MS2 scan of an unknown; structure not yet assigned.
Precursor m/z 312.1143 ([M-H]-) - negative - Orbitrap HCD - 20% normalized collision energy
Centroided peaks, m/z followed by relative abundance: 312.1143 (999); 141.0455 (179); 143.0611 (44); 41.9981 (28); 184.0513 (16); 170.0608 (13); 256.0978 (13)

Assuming [M-H]-, what neutral mass results? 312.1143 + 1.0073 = 313.1216 Da.
Considering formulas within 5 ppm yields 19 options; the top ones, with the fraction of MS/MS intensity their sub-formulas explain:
C20H15N3O +0.2 ppm, 96%
C10H13F2N9O +1.5 ppm, 96%
C17H16FN3O2 -3.4 ppm, 96%
Equal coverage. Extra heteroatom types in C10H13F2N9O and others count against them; C20H15N3O stands (+0.2 ppm, RDBE 15).
Going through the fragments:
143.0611 C9H7N2-, loss of C11H7NO
141.0455 C9H5N2-, loss of C11H9NO
Suggested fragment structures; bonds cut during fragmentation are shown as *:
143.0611 *N=Cc1c[nH]c2ccccc12
141.0455 *N=Cc1c[nH]c2ccccc12
The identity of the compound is O=C(NN=Cc1c[nH]c2ccccc12)c1cccc2ccccc12, formula C20H15N3O.
